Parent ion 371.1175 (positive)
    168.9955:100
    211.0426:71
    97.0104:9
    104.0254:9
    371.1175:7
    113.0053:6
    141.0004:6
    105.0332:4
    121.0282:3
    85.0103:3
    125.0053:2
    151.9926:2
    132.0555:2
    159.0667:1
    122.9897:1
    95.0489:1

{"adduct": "[M+H]+", "neutral_mass": "370.1100", "formula": "C18H18N4O3S", "fragments": "211.0426 C10H11O3S+, 168.9955 C7H5O3S+, 141.0004 C6H5O2S+, 113.0053 C5H5OS+, 97.0104 C5H5S+", "diagnostic_ions": "105.0332 = benzoyl", "smiles": "CC(C)S(=O)(=O)c1ccccc1C(=O)Nc1cccc(-c2ncn[nH]2)c1", "instrument": "Orbitrap ID-X", "collision_energy": "stepped or merged NCE 15/20/60"}
